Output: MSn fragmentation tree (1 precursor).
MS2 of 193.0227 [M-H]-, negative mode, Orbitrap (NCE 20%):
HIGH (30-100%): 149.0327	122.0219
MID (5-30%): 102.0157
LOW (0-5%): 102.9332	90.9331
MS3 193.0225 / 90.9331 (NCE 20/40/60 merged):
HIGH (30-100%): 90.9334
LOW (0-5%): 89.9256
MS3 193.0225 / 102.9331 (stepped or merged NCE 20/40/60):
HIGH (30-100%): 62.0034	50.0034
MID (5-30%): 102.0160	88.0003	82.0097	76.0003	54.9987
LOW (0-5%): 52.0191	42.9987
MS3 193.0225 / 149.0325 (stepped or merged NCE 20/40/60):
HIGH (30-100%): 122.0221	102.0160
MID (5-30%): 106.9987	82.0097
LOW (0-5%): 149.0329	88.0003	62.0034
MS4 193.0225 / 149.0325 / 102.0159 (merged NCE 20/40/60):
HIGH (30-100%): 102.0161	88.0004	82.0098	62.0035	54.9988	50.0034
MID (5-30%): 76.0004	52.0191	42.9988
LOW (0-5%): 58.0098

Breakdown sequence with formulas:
C6H4F3N2O2-, minus CO2 gives C5H4F3N2-, minus CH2FN gives C4H2F2N-
Formula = C6H5F3N2O2
Smiles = Cn1ncc(C(F)(F)F)c1C(=O)O
